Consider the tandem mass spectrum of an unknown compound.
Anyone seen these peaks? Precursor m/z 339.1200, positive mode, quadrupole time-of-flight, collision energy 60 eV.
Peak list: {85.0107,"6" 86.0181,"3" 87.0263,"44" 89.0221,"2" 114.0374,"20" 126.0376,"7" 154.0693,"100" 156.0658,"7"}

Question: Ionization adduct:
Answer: [M+H]+
Question: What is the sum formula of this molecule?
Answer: C16H22N2O2S2
Question: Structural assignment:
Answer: Cc1nc(C(C)(C)NS(=O)(=O)CCc2ccccc2)sc1C
